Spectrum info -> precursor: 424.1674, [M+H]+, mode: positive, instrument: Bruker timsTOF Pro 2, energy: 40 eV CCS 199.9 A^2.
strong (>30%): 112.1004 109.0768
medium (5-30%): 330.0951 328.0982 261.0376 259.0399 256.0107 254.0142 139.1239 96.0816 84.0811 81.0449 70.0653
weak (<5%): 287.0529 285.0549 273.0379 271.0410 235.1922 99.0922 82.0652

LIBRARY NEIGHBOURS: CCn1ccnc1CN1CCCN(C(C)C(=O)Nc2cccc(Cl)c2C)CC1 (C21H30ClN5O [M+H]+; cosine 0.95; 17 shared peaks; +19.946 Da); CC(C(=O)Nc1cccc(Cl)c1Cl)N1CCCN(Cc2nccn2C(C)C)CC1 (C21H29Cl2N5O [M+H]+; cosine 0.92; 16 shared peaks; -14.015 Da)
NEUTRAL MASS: 423.1593
CANDIDATE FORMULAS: C16H19F6N7 (-1.2 ppm), C20H27Cl2N5O (+2.0 ppm), C13H28F2N3O8P (+4.5 ppm), C20H26ClN3O5 (+9.5 ppm); 165 CHNOPSFCl formulas within 10 ppm
FORMULA: C20H27Cl2N5O
SMILES: CCn1ccnc1CN1CCCN(C(C)C(=O)Nc2cccc(Cl)c2Cl)CC1
